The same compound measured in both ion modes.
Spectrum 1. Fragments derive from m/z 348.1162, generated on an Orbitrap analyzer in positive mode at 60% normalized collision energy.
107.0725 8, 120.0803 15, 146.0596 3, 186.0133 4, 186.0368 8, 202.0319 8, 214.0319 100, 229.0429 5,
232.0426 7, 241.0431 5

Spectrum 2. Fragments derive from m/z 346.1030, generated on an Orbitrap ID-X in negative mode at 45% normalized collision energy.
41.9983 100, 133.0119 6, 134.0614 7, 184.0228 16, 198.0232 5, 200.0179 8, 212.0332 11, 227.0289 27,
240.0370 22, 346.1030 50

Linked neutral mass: 347.1089 from 348.1162 as [M+H]+, 347.1103 from 346.1030 as [M-H]-
{"formula": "C20H17N3OS", "fragments": "from the [M+H]+ precursor, 241.0431 C13H9N2OS+, 229.0429 C12H9N2OS+, 120.0803 C8H10N+, 107.0725 C7H9N+", "smiles": "Cc1cccc(NCc2nc3scc(-c4ccccc4)c3c(=O)[nH]2)c1"}
